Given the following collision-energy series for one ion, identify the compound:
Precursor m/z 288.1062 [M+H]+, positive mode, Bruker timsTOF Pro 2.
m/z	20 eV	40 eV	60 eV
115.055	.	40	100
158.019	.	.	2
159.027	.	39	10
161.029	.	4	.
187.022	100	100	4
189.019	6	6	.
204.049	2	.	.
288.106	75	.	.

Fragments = 187.022 C11H7OS+; 159.027 C10H7S+
Formula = C16H17NO2S
Smiles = C1COC(C)C1NC(=O)c1cscc1-c1ccccc1
Name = N-[(2R,3R)-2-methyloxolan-3-yl]-4-phenylthiophene-3-carboxamide
